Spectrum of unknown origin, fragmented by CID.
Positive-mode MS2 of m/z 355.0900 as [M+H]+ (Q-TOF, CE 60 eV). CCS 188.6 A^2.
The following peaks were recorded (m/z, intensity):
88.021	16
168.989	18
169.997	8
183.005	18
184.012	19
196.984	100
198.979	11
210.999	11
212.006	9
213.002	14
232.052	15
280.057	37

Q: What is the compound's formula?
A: C14H18N4O3S2
Q: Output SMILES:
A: CN(C)c1nc2sc(C(=O)NC3(C(N)=O)CCOCC3)cc2s1
